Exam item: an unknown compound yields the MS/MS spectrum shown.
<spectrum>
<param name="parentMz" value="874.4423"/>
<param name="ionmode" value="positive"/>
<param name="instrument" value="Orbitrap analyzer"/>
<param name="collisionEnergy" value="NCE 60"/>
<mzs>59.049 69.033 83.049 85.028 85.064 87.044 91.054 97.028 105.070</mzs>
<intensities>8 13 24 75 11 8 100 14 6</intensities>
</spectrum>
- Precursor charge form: [M+NH4]+
- MONOISOTOPIC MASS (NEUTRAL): 856.4093
- Fragment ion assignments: 97.028 C5H5O2+; 91.054 C7H7+; 85.028 C4H5O2+; 83.049 C5H7O+; 69.033 C4H5O+
- What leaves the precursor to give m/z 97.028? C37H63NO16
- Which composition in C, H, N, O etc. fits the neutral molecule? C42H64O18
- What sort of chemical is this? Carbohydrates and carbohydrate conjugates
- Which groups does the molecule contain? lactone, alcohol, methoxy, glycoside
- Translate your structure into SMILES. C=C1C(C2=CC(=O)OC2)CCC2(O)C1CC1C2CCC2CC(OC3OC(C)C(OC4OC(COC5OC(CO)C(O)C(O)C5O)C(O)C(O)C4O)C(OC)C3O)CCC21C
- Genus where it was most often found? Thevetia
